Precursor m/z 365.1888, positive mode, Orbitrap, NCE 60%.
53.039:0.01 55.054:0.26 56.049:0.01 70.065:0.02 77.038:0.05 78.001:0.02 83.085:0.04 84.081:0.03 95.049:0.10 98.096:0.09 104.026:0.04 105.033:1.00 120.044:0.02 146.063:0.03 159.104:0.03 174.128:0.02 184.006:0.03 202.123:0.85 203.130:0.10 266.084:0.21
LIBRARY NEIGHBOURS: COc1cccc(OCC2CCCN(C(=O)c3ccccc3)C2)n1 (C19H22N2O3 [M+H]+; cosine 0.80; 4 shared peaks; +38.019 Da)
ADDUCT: [M+H]+
NEUTRAL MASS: 364.1821
CANDIDATE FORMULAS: C17H30FO5P (+0.1 ppm), C17H30F2N2S2 (-0.9 ppm), C20H21FN6 (+1.0 ppm), C19H28N2O3S (-1.5 ppm), C19H31ClF2S (+3.3 ppm); 28 CHNOPSFCl formulas within 5 ppm
FORMULA: C19H28N2O3S
SMILES: CC1CCCCN1C(=O)c1ccc(S(=O)(=O)N2CCCCC2C)cc1
